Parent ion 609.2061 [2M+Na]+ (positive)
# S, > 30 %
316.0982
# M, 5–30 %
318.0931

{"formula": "C15H19NO3S", "fragments": "316.0982 C15H19NNaO3S+", "instrument": "Bruker timsTOF Pro 2", "collision_energy": "20/40/60 eV combined", "ccs": "246.8"}
